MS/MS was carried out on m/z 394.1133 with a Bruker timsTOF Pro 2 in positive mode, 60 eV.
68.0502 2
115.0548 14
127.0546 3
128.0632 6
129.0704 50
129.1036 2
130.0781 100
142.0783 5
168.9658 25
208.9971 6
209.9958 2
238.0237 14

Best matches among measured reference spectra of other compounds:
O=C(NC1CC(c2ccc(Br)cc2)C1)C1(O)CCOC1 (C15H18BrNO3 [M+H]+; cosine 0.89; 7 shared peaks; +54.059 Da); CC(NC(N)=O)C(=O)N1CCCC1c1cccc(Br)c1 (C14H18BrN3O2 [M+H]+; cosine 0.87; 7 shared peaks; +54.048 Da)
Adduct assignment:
[M+H]+
Computed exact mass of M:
393.1052
What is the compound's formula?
C18H24BrN3O2
Top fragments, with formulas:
168.9658 C7H6Br+, 130.0781 C10H10+, 129.0704 C10H9+
SMILES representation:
O=C(CN1CCCC1c1cccc(Br)c1)NCC(=O)N1CCCC1
